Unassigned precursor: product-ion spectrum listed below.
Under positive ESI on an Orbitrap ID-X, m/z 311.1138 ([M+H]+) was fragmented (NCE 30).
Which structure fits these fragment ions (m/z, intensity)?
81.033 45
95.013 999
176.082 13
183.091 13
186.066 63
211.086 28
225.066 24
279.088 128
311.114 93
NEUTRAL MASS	310.1066
PRECURSOR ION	C16H15N4O3+
NEUTRAL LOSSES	CH4O (methanol) to 279.088
FORMULA	C16H14N4O3
RDBE	12
SMILES	COCc1nc2ccccc2n1Cc1noc(-c2ccco2)n1
